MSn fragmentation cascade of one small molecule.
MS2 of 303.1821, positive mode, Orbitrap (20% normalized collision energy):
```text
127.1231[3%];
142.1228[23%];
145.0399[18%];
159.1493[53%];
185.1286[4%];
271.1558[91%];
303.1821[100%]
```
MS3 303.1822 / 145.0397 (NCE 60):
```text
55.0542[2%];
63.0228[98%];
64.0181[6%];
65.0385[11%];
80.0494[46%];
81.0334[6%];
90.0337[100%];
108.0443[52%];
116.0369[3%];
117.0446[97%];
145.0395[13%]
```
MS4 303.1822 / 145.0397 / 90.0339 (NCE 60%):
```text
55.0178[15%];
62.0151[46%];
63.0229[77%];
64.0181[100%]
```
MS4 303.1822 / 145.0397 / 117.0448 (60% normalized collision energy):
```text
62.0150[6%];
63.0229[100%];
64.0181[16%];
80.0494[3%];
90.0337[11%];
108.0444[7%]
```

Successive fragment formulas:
C16H23N4O2+, minus C8H18N2O gives C8H5N2O+, minus C2HNO gives C6H4N+
C16H23N4O2+, minus C8H18N2O gives C8H5N2O+, minus CO gives C7H5N2+
Adduct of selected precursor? [M+H]+. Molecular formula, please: C16H22N4O2. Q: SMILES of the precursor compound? COCC1(CNC(=O)c2c[nH]c3ncccc23)CCNCC1.
